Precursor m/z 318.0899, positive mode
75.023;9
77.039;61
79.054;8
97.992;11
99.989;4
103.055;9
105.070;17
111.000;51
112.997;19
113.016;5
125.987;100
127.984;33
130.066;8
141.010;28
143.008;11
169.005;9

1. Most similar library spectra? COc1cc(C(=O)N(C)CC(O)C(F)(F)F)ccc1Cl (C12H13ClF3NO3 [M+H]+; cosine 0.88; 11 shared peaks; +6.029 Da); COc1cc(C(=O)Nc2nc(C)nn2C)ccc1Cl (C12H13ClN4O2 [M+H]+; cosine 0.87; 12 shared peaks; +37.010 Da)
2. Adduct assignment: [M+H]+
3. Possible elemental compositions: C17H16ClNO3 (+2.4 ppm), C9H14F3N3O6 (-2.7 ppm), C9H21Cl2N5OS (-5.6 ppm); 59 CHNOPSFCl formulas within 10 ppm
4. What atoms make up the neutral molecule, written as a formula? C17H16ClNO3
5. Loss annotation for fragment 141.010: C10H11NO2
6. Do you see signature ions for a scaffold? 77.039 = phenyl
7. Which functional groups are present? amide; methoxy; benzene ring; aryl chloride
8. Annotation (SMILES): O(C)c1cc(Cl)cc(C(=O)NCC2Cc3ccccc3O2)c1
9. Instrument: Bruker timsTOF Pro 2
10. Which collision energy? 60 eV
11. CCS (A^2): 175.9
